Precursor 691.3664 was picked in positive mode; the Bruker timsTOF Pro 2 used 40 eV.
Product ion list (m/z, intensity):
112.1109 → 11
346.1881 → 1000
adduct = [2M+H]+
precursor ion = C34H47N10O6+
formula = C17H23N5O3
groups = lactam; imide; urea; pyrrolidine; pyrazole
smiles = CCCC12CCCN1C(=O)N(C1CCN(c3cnn(C)c3)C1=O)C2=O
